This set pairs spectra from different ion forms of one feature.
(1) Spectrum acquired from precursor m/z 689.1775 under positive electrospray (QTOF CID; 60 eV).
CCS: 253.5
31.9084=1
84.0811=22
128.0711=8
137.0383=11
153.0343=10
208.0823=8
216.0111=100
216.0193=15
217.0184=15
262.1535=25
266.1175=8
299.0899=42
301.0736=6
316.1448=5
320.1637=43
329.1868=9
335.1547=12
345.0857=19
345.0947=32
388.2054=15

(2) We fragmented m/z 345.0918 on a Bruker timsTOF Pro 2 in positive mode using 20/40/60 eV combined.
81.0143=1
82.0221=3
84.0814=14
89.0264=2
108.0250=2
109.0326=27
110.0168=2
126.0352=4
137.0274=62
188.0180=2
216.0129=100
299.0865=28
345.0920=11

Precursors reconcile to 344.0851 from 689.1775 as [2M+H]+; 344.0845 from 345.0918 as [M+H]+.
Formula: C14H17FN2O5S
Fragments: from the [2M+H]+ precursor, 128.0711 C6H10NO2+; 84.0811 C5H10N+
Smiles: CC1(C(=O)O)CCCN1C(=O)c1ccc(F)c(NS(C)(=O)=O)c1
